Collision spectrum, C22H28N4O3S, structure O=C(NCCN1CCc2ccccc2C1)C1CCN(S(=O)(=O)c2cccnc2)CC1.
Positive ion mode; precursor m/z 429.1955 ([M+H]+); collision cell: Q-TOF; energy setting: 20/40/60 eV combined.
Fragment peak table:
429.196 = 1.00 [C22H29N4O3S+];
296.107 = 0.72;
153.103 = 0.21 [C8H13N2O+];
112.076 = 0.14 [C6H10NO+];
144.012 = 0.14 [C5H6NO2S+];
134.097 = 0.13 [C9H12N+];
109.076 = 0.11 [C6H9N2+];
82.065 = 0.10 [C5H8N+];
160.112 = 0.07 [C11H14N+];
252.081 = 0.07;
80.050 = 0.06 [C5H6N+];
298.105 = 0.06;
98.060 = 0.05 [C5H8NO+];
96.045 = 0.04 [C5H6NO+];
139.087 = 0.03 [C7H11N2O+];
225.070 = 0.03
